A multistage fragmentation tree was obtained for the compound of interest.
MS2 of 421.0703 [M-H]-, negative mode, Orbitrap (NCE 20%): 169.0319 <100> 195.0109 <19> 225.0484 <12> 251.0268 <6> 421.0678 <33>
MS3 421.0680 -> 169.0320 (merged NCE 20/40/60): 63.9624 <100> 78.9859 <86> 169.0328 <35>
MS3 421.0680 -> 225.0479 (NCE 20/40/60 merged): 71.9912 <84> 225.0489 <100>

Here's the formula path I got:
C18H22BrN4OS- -(C12H15BrN)-> C6H7N3OS-
FORMULA	C18H23BrN4OS
SMILES	CCn1c(SCC(=O)Nc2ccc(Br)cc2)nnc1C1CCCCC1
